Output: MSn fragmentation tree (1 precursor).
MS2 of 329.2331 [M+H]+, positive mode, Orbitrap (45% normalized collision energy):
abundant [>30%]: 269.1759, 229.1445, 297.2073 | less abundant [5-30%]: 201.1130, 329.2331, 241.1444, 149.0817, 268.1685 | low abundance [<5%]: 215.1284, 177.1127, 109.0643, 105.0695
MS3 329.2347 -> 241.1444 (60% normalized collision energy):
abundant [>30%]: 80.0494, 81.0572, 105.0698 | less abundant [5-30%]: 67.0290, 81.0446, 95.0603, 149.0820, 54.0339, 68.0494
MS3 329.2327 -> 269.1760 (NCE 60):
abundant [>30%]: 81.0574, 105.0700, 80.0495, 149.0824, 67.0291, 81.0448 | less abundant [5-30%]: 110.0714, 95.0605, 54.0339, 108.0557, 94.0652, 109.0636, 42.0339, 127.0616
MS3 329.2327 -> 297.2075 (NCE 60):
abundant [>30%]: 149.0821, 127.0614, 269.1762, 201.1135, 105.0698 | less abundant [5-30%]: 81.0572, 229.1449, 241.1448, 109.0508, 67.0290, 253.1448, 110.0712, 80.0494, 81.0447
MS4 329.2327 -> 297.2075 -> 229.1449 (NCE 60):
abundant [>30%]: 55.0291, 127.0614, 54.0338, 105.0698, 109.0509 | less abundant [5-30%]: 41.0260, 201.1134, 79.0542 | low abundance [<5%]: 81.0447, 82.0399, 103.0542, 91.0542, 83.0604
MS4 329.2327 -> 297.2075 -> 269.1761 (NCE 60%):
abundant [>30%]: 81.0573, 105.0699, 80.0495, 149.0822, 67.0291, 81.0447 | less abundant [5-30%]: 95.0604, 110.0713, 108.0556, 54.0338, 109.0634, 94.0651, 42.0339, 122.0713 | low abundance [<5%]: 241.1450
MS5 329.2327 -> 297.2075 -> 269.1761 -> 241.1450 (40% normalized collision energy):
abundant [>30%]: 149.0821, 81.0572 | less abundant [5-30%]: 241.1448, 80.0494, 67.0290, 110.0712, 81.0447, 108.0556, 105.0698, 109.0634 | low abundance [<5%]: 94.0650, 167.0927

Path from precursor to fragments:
C19H29N4O+ -(C5H12O)-> C14H17N4+
C19H29N4O+ -(C3H8O)-> C16H21N4+
C19H29N4O+ -(CH4O)-> C18H25N4+ -(C5H8)-> C13H17N4+
C19H29N4O+ -(CH4O)-> C18H25N4+ -(C2H4)-> C16H21N4+ -(C2H4)-> C14H17N4+
Proposed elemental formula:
C19H28N4O
2D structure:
CCn1c(Cc2ccccc2C)nnc1N1CCCC(C)(OC)C1
